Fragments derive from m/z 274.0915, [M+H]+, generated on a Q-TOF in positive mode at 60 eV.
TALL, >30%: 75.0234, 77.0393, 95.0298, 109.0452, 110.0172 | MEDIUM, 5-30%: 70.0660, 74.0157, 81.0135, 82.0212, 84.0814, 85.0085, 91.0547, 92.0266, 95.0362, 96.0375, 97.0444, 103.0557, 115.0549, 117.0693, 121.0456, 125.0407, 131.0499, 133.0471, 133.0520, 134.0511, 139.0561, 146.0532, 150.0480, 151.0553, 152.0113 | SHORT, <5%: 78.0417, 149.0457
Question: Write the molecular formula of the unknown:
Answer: C12H16FNO3S
Question: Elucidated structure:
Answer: C=C(C)CN(C)S(=O)(=O)c1ccc(F)c(OC)c1
